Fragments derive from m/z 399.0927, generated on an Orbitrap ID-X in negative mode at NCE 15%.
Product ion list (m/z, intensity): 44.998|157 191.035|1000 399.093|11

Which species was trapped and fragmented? [M+HCOO]-
Based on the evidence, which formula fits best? C16H18O9
Can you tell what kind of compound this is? Phenylpropanoids and polyketides > Coumarins and derivatives > Coumarin glycosides
Which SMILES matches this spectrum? OC1C(Oc2cc3ccc(=O)oc3cc2OC)OC(CO)C(O)C1O
Library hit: Magnolioside
Source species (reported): Artemisia santolinifolia, Artemisia gmelinii and 2 more
